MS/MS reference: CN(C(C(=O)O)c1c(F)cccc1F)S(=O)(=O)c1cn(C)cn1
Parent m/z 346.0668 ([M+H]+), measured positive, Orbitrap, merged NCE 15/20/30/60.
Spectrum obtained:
346.0660 65 C13H14F2N3O4S+
300.0611 100 C12H12F2N3O2S+
176.0488 66 C5H10N3O2S+
171.0253 3 C8H5F2O2+
163.0170 89
156.0616 44 C8H8F2N+
143.0300 33 C7H5F2O+
129.0116 4 C4H5N2OS+
123.0238 8 C7H4FO+
115.0351 4 C6H5F2+
113.0394 3
109.0508 5
109.0442 3 C7H6F+
101.0165 10 C3H5N2S+
97.0393 4
81.0444 23 C4H5N2+
75.0226 4 C6H3+
59.9900 4 CH2NS+
54.0336 5 C3H4N+
42.0337 44 C2H4N+
